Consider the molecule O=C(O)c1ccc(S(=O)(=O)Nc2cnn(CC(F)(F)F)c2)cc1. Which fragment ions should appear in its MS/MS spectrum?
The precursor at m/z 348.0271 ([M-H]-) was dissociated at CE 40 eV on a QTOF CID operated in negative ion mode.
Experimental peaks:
137.025 (100%); 221.027 (83%); 141.001 (70%) <C6H5O2S->; 184.992 (59%) <C7H5O4S->; 121.030 (55%) <C7H5O2->; 93.035 (25%) <C6H5O->; 201.054 (24%); 186.054 (13%)
